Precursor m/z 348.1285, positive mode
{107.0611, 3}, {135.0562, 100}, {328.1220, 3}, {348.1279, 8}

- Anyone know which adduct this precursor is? [M+H]+
- Which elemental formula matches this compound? C18H19ClFN3O
- Product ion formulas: 328.1220 C18H19ClN3O+
- Please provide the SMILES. O=C(CCc1ncccn1)N1CCC(F)(c2ccccc2Cl)CC1
- MS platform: Bruker timsTOF Pro 2
- Energy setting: 20 eV
- Collision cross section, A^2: 179.1
